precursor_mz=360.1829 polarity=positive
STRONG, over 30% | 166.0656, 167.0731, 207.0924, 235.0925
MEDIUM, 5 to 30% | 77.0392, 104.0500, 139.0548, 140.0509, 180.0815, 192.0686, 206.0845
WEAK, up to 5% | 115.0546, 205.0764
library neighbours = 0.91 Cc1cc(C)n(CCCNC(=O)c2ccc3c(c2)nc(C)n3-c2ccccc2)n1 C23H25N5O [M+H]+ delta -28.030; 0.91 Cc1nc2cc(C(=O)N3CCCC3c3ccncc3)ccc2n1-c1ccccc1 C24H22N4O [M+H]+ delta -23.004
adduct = [M+H]+
neutral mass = 359.1746
candidate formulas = C20H26ClN3O (-2.3 ppm), C21H21N5O (+2.8 ppm), C13H25F4N5S (-2.9 ppm), C14H30FNO6S (-6.0 ppm), C12H24F3N5O4 (-6.7 ppm); 49 CHNOPSFCl formulas within 10 ppm
formula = C21H21N5O
precursor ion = C21H22N5O+
fragments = 207.0924 C14H11N2+; 206.0845 C14H10N2+; 205.0764 C14H9N2+; 192.0686 C13H8N2+; 77.0392 C6H5+
smiles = Cc1nc2cc(C(=O)NCCCn3cccn3)ccc2n1-c1ccccc1
name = 2-methyl-1-phenyl-N-[3-(1H-pyrazol-1-yl)propyl]-1H-1,3-benzodiazole-5-carboxamide
instrument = Bruker timsTOF Pro 2
collision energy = 60 eV
ccs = 192.9
